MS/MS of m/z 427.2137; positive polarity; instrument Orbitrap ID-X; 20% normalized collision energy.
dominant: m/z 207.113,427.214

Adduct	[M+H]+
Formula	C23H27FN4O3
Fragments	207.113 C11H15N2O2+
Class	Pyridopyrimidines
Smiles	c1(C)nc2n(c(=O)c1CCN1CCC(c3noc4cc(F)ccc34)CC1)CCCC2O
Name	Paliperidone
